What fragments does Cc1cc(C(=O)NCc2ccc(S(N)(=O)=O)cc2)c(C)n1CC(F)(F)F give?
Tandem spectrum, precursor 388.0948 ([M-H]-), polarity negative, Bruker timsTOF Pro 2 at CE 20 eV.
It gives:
mz,intensity,formula
162.067,4,
280.110,12,
300.116,10,
328.077,5,C16H14N3O3S-
348.084,59,C16H15FN3O3S-
368.090,100,C16H16F2N3O3S-
388.096,34,C16H17F3N3O3S-
Collision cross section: 178.2
